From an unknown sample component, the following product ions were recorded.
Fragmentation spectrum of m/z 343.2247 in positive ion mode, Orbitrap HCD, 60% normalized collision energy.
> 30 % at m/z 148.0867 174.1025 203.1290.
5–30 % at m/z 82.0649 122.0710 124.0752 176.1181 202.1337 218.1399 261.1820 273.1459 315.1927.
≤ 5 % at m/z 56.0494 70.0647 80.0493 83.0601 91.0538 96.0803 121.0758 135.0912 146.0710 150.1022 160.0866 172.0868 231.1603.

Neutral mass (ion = [M+H]+): 343.2247 - 1.0073 = 342.2174 Da.
Exam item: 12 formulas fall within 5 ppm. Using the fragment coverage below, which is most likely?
C20H29F3O +1.1 ppm, 12%
C15H27FN6O2 -1.5 ppm, 56%
C18H26N6O +1.8 ppm, 100%
C16H31N4O2P -3.0 ppm, 48%
C17H31ClN4O -3.6 ppm, 16%
Fragment-based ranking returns C18H26N6O; error = +1.8 ppm, RDBE = 9.
What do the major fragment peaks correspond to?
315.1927 C16H23N6O+, loss of ethylene (C2H4)
261.1820 C13H21N6+, loss of C5H6O
203.1290 C11H15N4+, loss of C7H12N2O
176.1181 C10H14N3+, loss of C8H13N3O
174.1025 C10H12N3+, loss of C8H15N3O
148.0867 C8H10N3+, loss of C10H17N3O
82.0649 C5H8N+, loss of C13H19N5O
Match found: C18H26N6O / CC(C)c1noc(CN2CCN(c3cc(C4CCC4)ncn3)CC2)n1
